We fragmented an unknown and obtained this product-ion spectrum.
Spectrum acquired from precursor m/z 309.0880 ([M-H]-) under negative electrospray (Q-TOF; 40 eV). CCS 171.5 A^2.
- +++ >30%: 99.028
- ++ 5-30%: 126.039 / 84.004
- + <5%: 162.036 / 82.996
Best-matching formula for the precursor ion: C15H15F2N2OS-. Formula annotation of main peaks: 162.036 C9H5FNO-, 126.039 C6H8NS-. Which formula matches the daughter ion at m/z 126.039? C6H8NS-. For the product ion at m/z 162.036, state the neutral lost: C6H10FNS. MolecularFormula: C15H16F2N2OS. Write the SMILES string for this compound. CC(C)c1ncsc1C(=O)NC(CF)c1ccc(F)cc1. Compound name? N-[2-fluoro-1-(4-fluorophenyl)ethyl]-4-(propan-2-yl)-1,3-thiazole-5-carboxamide.
